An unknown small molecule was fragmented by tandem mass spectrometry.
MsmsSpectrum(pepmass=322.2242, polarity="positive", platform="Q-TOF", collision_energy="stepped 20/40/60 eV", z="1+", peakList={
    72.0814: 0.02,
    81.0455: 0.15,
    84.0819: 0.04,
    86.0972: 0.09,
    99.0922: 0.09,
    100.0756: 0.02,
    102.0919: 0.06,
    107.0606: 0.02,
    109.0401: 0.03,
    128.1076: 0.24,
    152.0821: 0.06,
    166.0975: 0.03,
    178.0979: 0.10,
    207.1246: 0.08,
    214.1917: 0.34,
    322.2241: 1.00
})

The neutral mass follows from [M+H]+ as 322.2242 - 1.0073 = 321.2169 Da.
For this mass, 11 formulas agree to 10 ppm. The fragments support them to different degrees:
C16H27N5O2 +1.4 ppm, 100%
C13H28FN5O3 -2.2 ppm, 83%
C14H32N3O3P -3.8 ppm, 73%
C11H28ClN9 +4.1 ppm, 88%
C11H25F2N9 -9.9 ppm, 91%
Note: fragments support C16H27N5O2 best. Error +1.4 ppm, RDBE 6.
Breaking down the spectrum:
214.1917 C11H24N3O+, loss of C5H4N2O
207.1246 C10H15N4O+, loss of C6H13NO
178.0979 C9H12N3O+, loss of C7H16N2O
128.1076 C7H14NO+, loss of C9H14N4O
99.0922 C5H11N2+, loss of C11H17N3O2
86.0972 C5H12N+, loss of C11H16N4O2
81.0455 C4H5N2+, loss of C12H23N3O2
We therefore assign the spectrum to c1cn[nH]c1CC(=O)N1CCN(CC2CN(CC)CCO2)CC1, a compound of formula C16H27N5O2.
